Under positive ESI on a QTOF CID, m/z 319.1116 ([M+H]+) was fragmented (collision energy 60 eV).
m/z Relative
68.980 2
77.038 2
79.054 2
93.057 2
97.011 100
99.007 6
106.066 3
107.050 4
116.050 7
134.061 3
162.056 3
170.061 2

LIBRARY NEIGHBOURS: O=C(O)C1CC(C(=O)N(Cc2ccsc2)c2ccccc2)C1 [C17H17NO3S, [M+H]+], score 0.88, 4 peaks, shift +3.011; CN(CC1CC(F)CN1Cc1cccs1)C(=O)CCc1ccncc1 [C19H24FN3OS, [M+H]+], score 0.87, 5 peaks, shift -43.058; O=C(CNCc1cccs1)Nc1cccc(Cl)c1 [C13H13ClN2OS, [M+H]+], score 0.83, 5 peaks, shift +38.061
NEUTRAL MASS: 318.1038
FORMULA: C16H18N2O3S
RDBE: 9
SMILES: CC(=O)Nc1ccccc1OCC(=O)N(C)Cc1cccs1
